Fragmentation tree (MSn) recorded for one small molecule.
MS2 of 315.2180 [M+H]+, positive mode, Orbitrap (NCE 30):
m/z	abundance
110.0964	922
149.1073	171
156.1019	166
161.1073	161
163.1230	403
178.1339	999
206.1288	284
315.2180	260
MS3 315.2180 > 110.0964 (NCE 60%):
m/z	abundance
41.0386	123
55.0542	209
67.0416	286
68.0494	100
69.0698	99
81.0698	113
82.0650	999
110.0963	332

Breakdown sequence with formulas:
C18H27N4O+ -(C11H15N3O)-> C7H12N+
Q: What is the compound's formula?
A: C18H26N4O
Q: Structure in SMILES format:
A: CN(C)c1nccc2c1CN(C(=O)C13CCCC1NCC3)CC2
